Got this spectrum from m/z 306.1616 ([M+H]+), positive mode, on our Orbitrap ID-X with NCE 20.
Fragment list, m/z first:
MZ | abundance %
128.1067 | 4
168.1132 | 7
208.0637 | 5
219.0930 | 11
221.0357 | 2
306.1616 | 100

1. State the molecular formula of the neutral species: C16H20FN3O2
2. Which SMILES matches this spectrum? CC(C)c1cc(C(=O)NC(CO)c2ccc(F)cc2)n(C)n1
